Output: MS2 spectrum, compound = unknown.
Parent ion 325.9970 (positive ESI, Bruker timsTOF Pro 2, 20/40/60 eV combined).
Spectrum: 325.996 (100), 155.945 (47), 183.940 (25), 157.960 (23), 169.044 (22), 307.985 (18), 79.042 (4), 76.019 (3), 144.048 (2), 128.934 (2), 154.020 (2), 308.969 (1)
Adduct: [M+H]+
Neutral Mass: 324.9884
Fragments: 183.940 C6H3BrNO+; 157.960 C5H5BrN+; 155.945 C5H3BrN+
Formula: C12H12BrN3OS
Rdbe: 8
Smiles: c1(C(=O)Nc2nc(CC)c(C)s2)cncc(Br)c1
